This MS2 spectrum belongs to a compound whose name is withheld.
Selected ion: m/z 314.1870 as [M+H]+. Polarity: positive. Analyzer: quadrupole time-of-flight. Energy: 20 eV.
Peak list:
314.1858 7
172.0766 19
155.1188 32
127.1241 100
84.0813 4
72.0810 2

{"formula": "C18H23N3O2", "groups": "lactam, tertiary amine, benzene ring", "smiles": "CCC1C(=O)NCCCN1Cc1oc(-c2ccccc2)nc1C"}
